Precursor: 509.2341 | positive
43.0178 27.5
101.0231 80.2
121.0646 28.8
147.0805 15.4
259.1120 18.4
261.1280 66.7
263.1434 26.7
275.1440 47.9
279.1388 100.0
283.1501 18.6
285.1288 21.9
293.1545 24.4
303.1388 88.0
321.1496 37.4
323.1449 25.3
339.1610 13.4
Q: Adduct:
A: [M+H]+
Q: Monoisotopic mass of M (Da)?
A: 508.2273
Q: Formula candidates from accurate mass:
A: C18H31ClF6N8 (+0.8 ppm), C27H34F2O7 (-0.9 ppm), C22H40N2O7S2 (-1.7 ppm), C15H38ClN8O7P (-4.2 ppm); 157 CHNOPSFCl formulas within 5 ppm
Q: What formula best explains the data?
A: C27H34F2O7
Q: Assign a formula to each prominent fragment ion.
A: 323.1449 C18H21F2O3+, 321.1496 C18H22FO4+, 279.1388 C16H20FO3+, 275.1440 C17H20FO2+, 261.1280 C16H18FO2+, 121.0646 C8H9O+, 101.0231 C4H5O3+, 43.0178 C2H3O+
Q: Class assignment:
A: Steroids and steroid derivatives / Pregnane steroids
Q: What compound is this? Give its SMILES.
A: CCCC(=O)OC1(C(=O)COC(C)=O)CCC2C3CC(F)C4=CC(=O)C=CC4(C)C3(F)C(O)CC21C
Q: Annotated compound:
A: difluprednate
Q: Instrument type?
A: Orbitrap ID-X
Q: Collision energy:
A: 20% (normalized)
